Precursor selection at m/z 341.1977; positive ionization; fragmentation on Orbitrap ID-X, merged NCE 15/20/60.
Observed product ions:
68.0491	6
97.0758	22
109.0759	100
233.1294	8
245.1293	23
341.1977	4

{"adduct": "[M+H]+", "neutral_mass": "340.1899", "precursor_ion": "C19H25N4O2+", "fragments": "245.1293 C14H17N2O2+; 233.1294 C13H17N2O2+; 109.0759 C6H9N2+; 97.0758 C5H9N2+", "formula": "C19H24N4O2", "rdbe": "10", "groups": "amide; benzene ring; indole; pyrazole", "smiles": "Cc1n[nH]c(C)c1CNC(=O)COc1cccc2c1ccn2C(C)C"}
